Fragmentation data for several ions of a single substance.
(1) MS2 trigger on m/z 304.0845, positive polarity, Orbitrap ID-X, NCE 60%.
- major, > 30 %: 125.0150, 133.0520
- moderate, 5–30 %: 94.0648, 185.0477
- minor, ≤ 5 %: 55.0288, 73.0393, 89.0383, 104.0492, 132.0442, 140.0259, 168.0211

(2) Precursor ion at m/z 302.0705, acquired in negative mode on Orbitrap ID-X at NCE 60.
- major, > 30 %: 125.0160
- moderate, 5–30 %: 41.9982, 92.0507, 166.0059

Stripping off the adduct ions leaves 303.0772 from 304.0845 as [M+H]+; 303.0778 from 302.0705 as [M-H]-.
{"formula": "C15H14ClN3O2", "fragments": "from the [M+H]+ precursor, 185.0477 C8H10ClN2O+, 132.0442 C8H6NO+, 125.0150 C7H6Cl+, 94.0648 C6H8N+", "smiles": "O=C(Cc1ccccc1Cl)NNC(=O)Nc1ccccc1"}
